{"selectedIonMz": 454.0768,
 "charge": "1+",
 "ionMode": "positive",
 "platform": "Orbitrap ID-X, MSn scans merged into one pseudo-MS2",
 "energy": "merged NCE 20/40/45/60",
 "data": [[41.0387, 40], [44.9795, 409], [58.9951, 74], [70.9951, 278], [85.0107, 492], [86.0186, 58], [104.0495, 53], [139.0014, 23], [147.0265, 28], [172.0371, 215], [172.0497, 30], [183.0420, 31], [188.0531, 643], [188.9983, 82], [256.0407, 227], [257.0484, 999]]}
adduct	[M+H]+
neutral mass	453.0680
precursor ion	C21H19F3NO3S2+
formula	C21H18F3NO3S2
groups	carboxylic acid, thioether, benzene ring, thiazole, trifluoromethyl
smiles	Cc1cc(SCc2sc(-c3ccc(C(F)(F)F)cc3)nc2C)ccc1OCC(=O)O
